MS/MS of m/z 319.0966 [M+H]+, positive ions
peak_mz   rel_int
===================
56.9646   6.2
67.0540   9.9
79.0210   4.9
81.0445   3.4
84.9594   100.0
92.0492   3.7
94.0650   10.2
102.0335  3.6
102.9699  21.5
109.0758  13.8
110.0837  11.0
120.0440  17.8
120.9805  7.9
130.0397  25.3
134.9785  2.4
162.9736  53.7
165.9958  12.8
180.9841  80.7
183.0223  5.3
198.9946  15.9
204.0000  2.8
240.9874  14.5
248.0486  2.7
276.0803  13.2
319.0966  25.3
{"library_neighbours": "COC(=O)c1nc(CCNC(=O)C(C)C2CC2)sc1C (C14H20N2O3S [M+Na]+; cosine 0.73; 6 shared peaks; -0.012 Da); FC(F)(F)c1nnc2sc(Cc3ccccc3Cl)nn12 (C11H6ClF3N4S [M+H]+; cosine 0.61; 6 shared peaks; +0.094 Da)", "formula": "C13H14N6O2S", "precursor_ion": "C13H15N6O2S+", "fragments": "183.0223 C7H7N2O2S+; 165.9958 C7H4NO2S+; 102.0335 C7H4N+; 67.0540 C5H7+", "name": "4-cyano-N-{5H,6H,7H,8H,9H-[1,2,3,4]tetrazolo[1,5-a]azepin-7-yl}benzene-1-sulfonamide", "smiles": "N#Cc1ccc(S(=O)(=O)NC2CCc3nnnn3CC2)cc1", "instrument": "Orbitrap ID-X", "collision_energy": "NCE 20/30/60 merged"}
